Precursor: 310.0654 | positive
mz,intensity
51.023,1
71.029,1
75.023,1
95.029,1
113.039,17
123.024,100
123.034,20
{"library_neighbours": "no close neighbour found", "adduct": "[M+H]+", "candidate_formulas": "C11H14F3N3S2 (0.0 ppm), C13H12FN3O3S (-0.7 ppm), C8H12F5N3O2S (+3.5 ppm); 33 CHNOPSFCl formulas within 5 ppm", "formula": "C13H12FN3O3S", "smiles": "CSc1nnc(C)c(=O)n1COC(=O)c1cccc(F)c1", "instrument": "Orbitrap ID-X", "collision_energy": "NCE 60"}
